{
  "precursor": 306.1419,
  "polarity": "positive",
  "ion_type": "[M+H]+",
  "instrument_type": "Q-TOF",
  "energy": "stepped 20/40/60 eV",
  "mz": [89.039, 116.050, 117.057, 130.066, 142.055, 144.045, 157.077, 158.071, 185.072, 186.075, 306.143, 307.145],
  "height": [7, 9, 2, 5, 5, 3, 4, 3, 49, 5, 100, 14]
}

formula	C16H17F2N3O
smiles	Cc1cc(C(=O)N(CC(F)F)C2CC2)nn1-c1ccccc1
